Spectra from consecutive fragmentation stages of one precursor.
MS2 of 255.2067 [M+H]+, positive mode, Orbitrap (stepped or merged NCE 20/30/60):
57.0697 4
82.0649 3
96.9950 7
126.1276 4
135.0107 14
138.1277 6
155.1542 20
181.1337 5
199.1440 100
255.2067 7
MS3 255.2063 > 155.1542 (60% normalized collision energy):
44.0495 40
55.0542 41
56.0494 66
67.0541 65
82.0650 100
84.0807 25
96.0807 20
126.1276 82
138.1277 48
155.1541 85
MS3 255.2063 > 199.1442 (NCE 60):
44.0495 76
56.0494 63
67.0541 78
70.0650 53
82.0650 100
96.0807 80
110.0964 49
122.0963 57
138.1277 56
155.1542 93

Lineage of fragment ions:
C14H27N2O2+ -(C5H8O2)-> C9H19N2+
C14H27N2O2+ -(C4H8)-> C10H19N2O2+
Formula: C14H26N2O2
Smiles: CC(C)(C)OC(=O)N1CC(CC2CCNCC2)C1
